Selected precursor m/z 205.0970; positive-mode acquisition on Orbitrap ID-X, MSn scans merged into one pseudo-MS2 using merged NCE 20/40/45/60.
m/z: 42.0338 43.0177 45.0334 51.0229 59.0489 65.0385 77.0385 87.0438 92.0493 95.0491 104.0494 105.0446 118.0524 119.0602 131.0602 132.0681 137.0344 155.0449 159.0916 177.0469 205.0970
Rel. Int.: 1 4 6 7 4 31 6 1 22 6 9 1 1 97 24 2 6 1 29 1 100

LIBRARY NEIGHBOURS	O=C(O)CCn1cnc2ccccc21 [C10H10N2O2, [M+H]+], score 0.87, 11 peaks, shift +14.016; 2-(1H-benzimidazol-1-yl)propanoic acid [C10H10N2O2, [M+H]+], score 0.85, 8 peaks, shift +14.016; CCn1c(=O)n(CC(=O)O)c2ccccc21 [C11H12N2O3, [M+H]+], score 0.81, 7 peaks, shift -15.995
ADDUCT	[M+H]+
FORMULA	C11H12N2O2
NEUTRAL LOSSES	CH2O2 (formic acid (or H2O + CO)) to 159.0916
GROUPS	carboxylic acid; benzene ring; imidazole
SMILES	CC(Cn1cnc2ccccc21)C(=O)O
